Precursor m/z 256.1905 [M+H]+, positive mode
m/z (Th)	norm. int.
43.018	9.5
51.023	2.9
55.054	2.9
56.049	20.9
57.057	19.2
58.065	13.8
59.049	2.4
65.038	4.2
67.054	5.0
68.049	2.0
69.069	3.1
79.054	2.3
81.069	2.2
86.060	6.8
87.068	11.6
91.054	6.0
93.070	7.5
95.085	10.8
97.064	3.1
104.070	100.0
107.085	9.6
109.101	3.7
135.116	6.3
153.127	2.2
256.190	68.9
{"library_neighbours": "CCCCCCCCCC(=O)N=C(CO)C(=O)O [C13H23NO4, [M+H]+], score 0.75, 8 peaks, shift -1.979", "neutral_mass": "255.1834", "candidate_formulas": "C14H25NO3 (-0.9 ppm)", "formula": "C14H25NO3", "fragments": "107.085 C8H11+; 104.070 C4H10NO2+; 95.085 C7H11+; 87.068 C4H9NO+; 58.065 C3H8N+; 57.057 C3H7N+; 56.049 C3H6N+; 43.018 C2H3O+", "smiles": "C=C(C)C1CCC(C)(O)C([N+]2([O-])CCOCC2)C1", "instrument": "Orbitrap ID-X, MSn scans merged into one pseudo-MS2", "collision_energy": "stepped or merged NCE 20/30/40/60"}
